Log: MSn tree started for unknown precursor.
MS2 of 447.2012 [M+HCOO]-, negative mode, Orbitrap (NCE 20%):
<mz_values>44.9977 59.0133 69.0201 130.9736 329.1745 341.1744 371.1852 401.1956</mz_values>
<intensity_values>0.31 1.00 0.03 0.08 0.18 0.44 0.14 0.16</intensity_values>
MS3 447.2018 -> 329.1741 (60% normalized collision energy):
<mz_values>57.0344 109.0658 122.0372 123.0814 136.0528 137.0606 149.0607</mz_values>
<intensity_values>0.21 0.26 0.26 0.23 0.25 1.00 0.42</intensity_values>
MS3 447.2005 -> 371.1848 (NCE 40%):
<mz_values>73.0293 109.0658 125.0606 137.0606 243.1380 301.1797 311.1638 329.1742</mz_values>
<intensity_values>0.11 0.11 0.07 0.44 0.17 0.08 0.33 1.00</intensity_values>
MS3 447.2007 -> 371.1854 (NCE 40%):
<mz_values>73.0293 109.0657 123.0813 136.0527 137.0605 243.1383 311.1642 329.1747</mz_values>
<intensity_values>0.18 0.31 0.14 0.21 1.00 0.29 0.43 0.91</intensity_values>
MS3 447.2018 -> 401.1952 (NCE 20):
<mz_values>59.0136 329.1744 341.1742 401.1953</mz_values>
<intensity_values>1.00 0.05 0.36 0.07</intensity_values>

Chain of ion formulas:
C24H31O8- -(C4H6O4)-> C20H25O4-
C24H31O8- -(C2H4O3)-> C22H27O5-
C24H31O8- -(C2H4O3)-> C22H27O5-
C24H31O8- -(CH2O2)-> C23H29O6-
FORMULA	C23H30O6
SMILES	CC(=O)OCC(=O)C1(O)CCC2C3CCC4=CC(=O)CCC4(C)C3C(=O)CC21C
NAME	Cortisone acetate
